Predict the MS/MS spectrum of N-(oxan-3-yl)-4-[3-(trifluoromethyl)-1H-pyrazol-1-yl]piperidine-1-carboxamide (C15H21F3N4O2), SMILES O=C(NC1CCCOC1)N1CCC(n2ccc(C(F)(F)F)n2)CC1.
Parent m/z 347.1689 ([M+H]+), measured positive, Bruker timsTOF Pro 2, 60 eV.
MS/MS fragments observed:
strong (>30%): 117.026 [C4H3F2N2+] 84.081 [C5H10N+] 137.032 [C4H4F3N2+] 149.032 [C5H4F3N2+]
medium (5-30%): 203.081 67.054 [C5H7+] 82.066 [C5H8N+] 92.049 [C6H6N+] 80.050 [C5H6N+] 110.060 [C6H8NO+]
weak (<5%): 246.086 [C10H11F3N3O+] 155.041 [C7H5F2N2+] 183.073 [C9H9F2N2+] 188.055 [C8H7F3N2+] 82.030 171.049
